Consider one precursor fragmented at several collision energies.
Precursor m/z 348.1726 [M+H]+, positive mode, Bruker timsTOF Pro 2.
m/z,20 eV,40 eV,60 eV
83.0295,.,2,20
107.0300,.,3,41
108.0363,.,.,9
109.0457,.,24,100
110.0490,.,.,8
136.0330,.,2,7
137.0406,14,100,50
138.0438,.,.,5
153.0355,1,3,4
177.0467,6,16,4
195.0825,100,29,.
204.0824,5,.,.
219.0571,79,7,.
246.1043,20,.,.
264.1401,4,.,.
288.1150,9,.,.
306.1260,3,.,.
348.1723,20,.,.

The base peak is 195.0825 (C11H12FO2+) when the collision energy is low and 109.0457 (C7H6F+) when it is high.
Formula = C18H22FN3O3
Smiles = Cc1nc(C2CCCN2C(=O)c2ccc(F)c(COC(C)C)c2)no1
